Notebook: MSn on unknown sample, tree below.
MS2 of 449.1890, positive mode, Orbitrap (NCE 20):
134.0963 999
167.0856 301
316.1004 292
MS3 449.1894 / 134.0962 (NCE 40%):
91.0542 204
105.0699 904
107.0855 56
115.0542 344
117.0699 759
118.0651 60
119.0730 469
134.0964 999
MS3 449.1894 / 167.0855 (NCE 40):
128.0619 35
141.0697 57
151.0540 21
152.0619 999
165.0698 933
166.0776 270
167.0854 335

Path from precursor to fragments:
C26H29N2O3S+, minus C17H17NO3S gives C9H12N+
C26H29N2O3S+, minus C13H18N2O3S gives C13H11+
1. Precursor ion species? [M+H]+
2. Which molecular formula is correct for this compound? C26H28N2O3S
3. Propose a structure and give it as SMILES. O=C(CC(c1ccccc1)c1ccccc1)NCCS(=O)(=O)N1CCc2ccccc2C1
